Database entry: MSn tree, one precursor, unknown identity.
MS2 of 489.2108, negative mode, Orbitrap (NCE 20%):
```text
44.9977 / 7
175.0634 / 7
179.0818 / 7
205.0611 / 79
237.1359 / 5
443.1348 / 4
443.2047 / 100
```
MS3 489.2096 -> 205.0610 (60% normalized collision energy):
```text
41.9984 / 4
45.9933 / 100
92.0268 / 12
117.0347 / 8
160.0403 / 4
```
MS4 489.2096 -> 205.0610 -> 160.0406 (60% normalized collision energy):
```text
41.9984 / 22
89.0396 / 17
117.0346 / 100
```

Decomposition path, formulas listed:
C22H29N6O7- -(C12H20N4O4)-> C10H9N2O3- -(CH3NO)-> C9H6NO2-
So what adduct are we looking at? [M+HCOO]-
Assigned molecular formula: C21H28N6O5
Which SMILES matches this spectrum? CCC(NC(=O)Nc1cnn(CC(=O)N2CC(C)OC(C)C2)c1)c1cccc([N+](=O)[O-])c1
